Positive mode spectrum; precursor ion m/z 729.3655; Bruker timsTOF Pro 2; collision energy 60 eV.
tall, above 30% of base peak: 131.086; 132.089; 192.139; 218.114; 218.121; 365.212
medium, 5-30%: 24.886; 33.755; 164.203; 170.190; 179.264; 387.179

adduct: [2M+H]+
formula: C22H24N2O3
fragments: 192.139 C12H18NO+, 132.089 C5H12N2O2+, 131.086 C10H11+
groups: urea, benzene ring, morpholine, furan
smiles: O=C(NCc1coc2ccccc12)N1CCOC(CCc2ccccc2)C1
name: N-[(1-benzofuran-3-yl)methyl]-2-(2-phenylethyl)morpholine-4-carboxamide
